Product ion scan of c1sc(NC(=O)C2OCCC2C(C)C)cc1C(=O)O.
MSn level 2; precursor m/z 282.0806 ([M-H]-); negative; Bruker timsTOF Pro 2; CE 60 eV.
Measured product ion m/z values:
Abundant, above 30% of base peak: 80.9803 [C4HS-] 81.9754 98.0070 [C4H4NS-] 180.1028 204.1036. Less abundant, 5-30%: 81.9880 [C4H2S-] 96.9990 [C4H3NS-]. Low abundance, below 5%: 96.0083.
CCS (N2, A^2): 164.8
